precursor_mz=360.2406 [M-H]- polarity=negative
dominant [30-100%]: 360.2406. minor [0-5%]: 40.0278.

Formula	C19H31N5O2
Instrument	Orbitrap ID-X
Collision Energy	NCE 20%
